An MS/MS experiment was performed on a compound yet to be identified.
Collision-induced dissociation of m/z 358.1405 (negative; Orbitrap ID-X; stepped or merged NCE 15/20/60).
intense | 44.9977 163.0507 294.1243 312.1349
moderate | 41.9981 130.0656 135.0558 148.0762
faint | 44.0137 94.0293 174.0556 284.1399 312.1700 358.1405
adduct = [M+HCOO]-
neutral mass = 313.1426
precursor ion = C18H20N3O5-
neutral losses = CH2O2 (formic acid from the adduct) to 312.1349
formula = C17H19N3O3
rdbe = 10
smiles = N(C(=O)NCc1ccnc(OC)c1)C1c2ccccc2CC1O
